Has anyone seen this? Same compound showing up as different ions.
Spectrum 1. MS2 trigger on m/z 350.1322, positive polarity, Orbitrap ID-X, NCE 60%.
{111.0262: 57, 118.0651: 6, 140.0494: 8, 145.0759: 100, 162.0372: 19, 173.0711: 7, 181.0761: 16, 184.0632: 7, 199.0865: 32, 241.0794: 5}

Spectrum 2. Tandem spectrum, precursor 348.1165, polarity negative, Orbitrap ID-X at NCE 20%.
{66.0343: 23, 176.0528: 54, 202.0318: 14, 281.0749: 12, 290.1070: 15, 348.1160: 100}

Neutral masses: 349.1249 from 350.1322 as [M+H]+, 349.1238 from 348.1165 as [M-H]-.
Proposed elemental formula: C20H19N3OS
Top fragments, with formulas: from the [M+H]+ precursor, 199.0865 C12H11N2O+, 181.0761 C12H9N2+, 162.0372 C9H8NS+, 145.0759 C9H9N2+, 111.0262 C6H7S+
Proper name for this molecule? N-(1-methyl-1H-indol-5-yl)-3-(1H-pyrrol-1-yl)-3-(thiophen-3-yl)propanamide
Translate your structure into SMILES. Cn1ccc2cc(NC(=O)CC(c3ccsc3)n3cccc3)ccc21
